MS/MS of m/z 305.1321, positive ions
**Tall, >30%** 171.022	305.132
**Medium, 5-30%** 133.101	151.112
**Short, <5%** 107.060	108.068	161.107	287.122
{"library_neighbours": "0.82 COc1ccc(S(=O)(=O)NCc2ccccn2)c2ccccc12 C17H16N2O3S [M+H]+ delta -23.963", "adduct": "[M+H]+", "candidate_formulas": "C10H19F3N2O5 (+0.7 ppm), C16H17F5 (-0.7 ppm), C16H20N2O2S (+0.9 ppm), C13H24ClF3S (+2.9 ppm), C14H25O3PS (-4.5 ppm); 21 CHNOPSFCl formulas within 5 ppm", "formula": "C16H20N2O2S", "smiles": "Cc1cc(C)c(C)c(S(=O)(=O)NCc2ccccn2)c1C", "instrument": "Orbitrap ID-X", "collision_energy": "NCE 20"}
